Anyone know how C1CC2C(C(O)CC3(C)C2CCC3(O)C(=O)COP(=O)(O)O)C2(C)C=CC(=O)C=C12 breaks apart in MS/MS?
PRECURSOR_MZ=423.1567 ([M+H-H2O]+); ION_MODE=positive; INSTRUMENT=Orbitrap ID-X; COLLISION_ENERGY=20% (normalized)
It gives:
147.080,1.00 161.095,0.26 171.080,0.35 223.111,0.25 237.126,0.47 239.143,0.27 265.158,0.44 279.175,0.28 289.158,0.80 307.169,0.85 325.180,0.23
